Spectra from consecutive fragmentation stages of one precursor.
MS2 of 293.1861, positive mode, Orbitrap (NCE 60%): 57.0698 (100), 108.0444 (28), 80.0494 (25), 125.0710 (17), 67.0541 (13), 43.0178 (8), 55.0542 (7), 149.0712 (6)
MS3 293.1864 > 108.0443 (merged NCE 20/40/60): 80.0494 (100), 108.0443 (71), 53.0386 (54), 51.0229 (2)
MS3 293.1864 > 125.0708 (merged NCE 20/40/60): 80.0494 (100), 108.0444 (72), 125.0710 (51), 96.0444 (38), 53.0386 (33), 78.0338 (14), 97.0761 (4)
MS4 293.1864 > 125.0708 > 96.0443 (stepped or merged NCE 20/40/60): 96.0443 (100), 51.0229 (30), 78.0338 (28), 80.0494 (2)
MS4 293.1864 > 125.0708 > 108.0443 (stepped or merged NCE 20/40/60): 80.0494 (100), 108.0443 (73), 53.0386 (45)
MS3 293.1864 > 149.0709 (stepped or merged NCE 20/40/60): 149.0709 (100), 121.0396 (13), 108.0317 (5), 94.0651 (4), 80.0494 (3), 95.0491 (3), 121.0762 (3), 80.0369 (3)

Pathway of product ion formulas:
C16H25N2O3+ -(C10H19NO2)-> C6H6NO+
C16H25N2O3+ -(C10H16O2)-> C6H9N2O+ -(CH3N)-> C5H6NO+
C16H25N2O3+ -(C10H16O2)-> C6H9N2O+ -(H3N)-> C6H6NO+
C16H25N2O3+ -(C8H16O2)-> C8H9N2O+
- Ionization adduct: [M+H]+
- What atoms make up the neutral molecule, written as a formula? C16H24N2O3
- What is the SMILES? CC(C)(C)C(=O)NCc1ccnc(OC2CCOCC2)c1
